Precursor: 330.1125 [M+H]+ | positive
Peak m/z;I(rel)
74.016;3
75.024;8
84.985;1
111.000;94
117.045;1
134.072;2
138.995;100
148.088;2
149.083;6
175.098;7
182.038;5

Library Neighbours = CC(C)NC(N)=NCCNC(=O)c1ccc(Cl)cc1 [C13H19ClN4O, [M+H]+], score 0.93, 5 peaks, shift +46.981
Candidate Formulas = C14H15N7OS (-2.0 ppm), C13H19N3O5S (+2.1 ppm), C16H16ClN5O (+2.7 ppm), C10H15N7O6 (-9.6 ppm); 62 CHNOPSFCl formulas within 10 ppm
Formula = C16H16ClN5O
Smiles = Cc1nnc(NCCNC(=O)c2ccccc2Cl)c(C#N)c1C
Name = 2-chloro-N-{2-[(4-cyano-5,6-dimethylpyridazin-3-yl)amino]ethyl}benzamide
Instrument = Bruker timsTOF Pro 2
Collision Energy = 60 eV
Ccs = 180.0
